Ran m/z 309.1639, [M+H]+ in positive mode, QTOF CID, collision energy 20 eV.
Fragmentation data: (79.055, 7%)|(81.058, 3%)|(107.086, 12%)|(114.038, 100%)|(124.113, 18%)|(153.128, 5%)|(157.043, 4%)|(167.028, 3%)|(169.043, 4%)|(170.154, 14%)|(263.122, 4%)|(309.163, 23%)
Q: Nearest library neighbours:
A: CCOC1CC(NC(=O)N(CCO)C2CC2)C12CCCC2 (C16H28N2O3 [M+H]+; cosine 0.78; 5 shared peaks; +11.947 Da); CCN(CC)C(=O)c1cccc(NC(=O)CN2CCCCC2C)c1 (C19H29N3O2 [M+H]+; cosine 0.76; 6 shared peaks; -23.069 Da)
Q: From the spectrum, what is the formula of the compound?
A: C16H24N2O2S
Q: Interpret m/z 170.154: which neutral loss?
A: C6H5NOS
Q: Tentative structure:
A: C1(NC(=O)Nc2cscc2C)CC(OCC)C12CCCC2
Q: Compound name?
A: 3-{3-ethoxyspiro[3.4]octan-1-yl}-1-(4-methylthiophen-3-yl)urea
